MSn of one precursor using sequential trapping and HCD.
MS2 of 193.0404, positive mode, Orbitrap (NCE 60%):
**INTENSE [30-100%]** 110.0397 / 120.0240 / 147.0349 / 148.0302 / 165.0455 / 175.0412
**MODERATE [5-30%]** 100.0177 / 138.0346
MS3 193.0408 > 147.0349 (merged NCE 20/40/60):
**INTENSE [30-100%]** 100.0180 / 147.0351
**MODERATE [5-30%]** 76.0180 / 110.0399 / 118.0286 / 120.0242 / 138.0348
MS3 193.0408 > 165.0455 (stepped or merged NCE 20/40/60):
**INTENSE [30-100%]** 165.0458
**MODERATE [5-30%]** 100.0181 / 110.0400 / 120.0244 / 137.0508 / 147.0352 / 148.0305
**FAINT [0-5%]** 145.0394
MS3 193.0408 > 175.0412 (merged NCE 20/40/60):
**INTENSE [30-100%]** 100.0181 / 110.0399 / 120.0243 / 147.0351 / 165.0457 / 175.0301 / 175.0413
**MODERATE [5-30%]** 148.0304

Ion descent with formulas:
C9H6FN2O2+ -(CH2O2)-> C8H4FN2+
C9H6FN2O2+ -(CO)-> C8H6FN2O+
1. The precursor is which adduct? [M+H]+
2. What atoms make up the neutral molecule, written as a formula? C9H5FN2O2
3. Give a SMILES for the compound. c1c(F)cc(C(=O)O)c2nccnc12
